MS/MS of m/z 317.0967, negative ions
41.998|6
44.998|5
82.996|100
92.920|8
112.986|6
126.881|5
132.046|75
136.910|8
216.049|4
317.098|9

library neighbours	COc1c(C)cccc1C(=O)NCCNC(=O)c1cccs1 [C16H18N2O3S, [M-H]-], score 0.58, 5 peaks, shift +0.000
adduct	[M-H]-
candidate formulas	C10H17F3N2O6 (+0.3 ppm), C16H18N2O3S (+0.5 ppm), C16H15F5O (-1.0 ppm), C8H22N4O5S2 (+2.6 ppm), C11H13F3N6O2 (-3.9 ppm); 33 CHNOPSFCl formulas within 5 ppm
formula	C16H18N2O3S
fragments	132.046 C8H6NO-; 82.996 C4H3S-; 41.998 CNO-
diagnostic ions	41.998 = cyanate
smiles	COCCNC(=O)Cc1ccc(NC(=O)c2ccsc2)cc1
instrument	Orbitrap ID-X
collision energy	NCE 45%
